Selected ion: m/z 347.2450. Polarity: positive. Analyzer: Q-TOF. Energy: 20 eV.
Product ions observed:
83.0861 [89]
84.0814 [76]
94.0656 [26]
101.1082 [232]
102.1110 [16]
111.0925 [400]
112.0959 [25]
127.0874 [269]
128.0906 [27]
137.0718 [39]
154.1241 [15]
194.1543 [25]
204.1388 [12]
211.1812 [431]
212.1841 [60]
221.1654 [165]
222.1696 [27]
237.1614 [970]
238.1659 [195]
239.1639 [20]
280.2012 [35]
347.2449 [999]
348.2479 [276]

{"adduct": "[M+H]+", "neutral_mass": "346.2369", "precursor_ion": "C19H31N4O2+", "fragments": "237.1614 C13H21N2O2+, 221.1654 C13H21N2O+, 211.1812 C12H23N2O+, 127.0874 C6H11N2O+, 111.0925 C6H11N2+, 101.1082 C5H13N2+, 84.0814 C5H10N+, 83.0861 C6H11+", "diagnostic_ions": "84.0814 = tetrahydropyridinium (piperidine type)", "formula": "C19H30N4O2", "rdbe": "7", "groups": "amide; urea; piperidine", "smiles": "O=C(NCCn1cccc1)NC1CCN(C(=O)C2CCCCC2)CC1", "name": "1-(1-cyclohexanecarbonylpiperidin-4-yl)-3-[2-(1H-pyrrol-1-yl)ethyl]urea"}
